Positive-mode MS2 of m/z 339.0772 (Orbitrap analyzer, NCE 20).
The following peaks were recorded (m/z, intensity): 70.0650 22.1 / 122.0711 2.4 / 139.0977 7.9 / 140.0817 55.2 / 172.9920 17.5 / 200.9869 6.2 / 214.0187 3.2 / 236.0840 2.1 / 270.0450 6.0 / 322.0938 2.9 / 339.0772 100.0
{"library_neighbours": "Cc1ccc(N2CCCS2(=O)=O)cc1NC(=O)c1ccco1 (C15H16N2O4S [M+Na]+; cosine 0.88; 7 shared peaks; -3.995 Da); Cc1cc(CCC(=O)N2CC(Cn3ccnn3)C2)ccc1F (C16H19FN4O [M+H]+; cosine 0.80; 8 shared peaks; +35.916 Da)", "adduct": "[M+H]+", "candidate_formulas": "C15H16Cl2N4O (-0.6 ppm), C12H22Cl2F2O2S (+4.0 ppm), C13H14N4O5S (+4.2 ppm); 58 CHNOPSFCl formulas within 5 ppm", "formula": "C15H16Cl2N4O", "fragments": "270.0450 C13H14Cl2NO+, 200.9869 C9H7Cl2O+, 172.9920 C8H7Cl2+, 139.0977 C6H11N4+, 70.0650 C4H8N+", "groups": "amide; benzene ring; aryl chloride", "smiles": "c1cn(CC2CN(C(=O)CCc3c(Cl)cccc3Cl)C2)nn1"}
